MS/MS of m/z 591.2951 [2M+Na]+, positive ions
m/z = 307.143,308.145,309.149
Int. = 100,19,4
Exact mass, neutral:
284.1525
Suggest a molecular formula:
C17H20N2O2
Annotated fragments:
307.143 C17H20N2NaO2+
Instrument:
Bruker timsTOF Pro 2
Which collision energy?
20 eV
CCS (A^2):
251.4
